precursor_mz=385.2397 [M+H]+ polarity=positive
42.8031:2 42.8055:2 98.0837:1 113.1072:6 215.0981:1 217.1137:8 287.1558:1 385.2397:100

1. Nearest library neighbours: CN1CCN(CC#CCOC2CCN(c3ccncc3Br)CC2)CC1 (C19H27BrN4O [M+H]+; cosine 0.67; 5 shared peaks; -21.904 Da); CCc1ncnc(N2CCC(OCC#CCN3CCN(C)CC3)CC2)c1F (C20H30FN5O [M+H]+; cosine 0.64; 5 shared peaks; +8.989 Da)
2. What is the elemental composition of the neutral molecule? C22H29FN4O
3. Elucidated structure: CN1CCN(CC#CCOC2CCN(Cc3ccc(C#N)cc3F)CC2)CC1
4. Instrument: Orbitrap ID-X
5. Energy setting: NCE 20
